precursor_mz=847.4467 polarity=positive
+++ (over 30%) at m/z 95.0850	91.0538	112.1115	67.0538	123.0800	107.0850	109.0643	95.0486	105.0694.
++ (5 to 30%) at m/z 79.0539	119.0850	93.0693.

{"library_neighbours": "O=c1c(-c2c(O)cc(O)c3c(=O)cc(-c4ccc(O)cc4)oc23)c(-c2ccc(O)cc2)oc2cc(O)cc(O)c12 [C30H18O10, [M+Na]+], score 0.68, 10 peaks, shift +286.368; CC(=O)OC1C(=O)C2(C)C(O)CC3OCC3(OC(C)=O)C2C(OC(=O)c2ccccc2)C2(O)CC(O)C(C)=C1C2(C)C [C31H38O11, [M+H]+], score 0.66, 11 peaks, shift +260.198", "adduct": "[M+H]+", "formula": "C46H62N4O11", "class": "Phenylpropanoids and polyketides / Macrolactams", "groups": "ester; lactam; ketone; phenol; alcohol; methoxy; tertiary amine", "smiles": "COC1C=COC2(C)Oc3c(C)c(O)c4c(c3C2=O)C2=NC3(CCN(CC(C)C)CC3)NC2=C(NC(=O)C(C)=CC=CC(C)C(O)C(C)C(O)C(C)C(OC(C)=O)C1C)C4=O", "name": "Rifabutin", "instrument": "Orbitrap ID-X", "collision_energy": "NCE 60"}
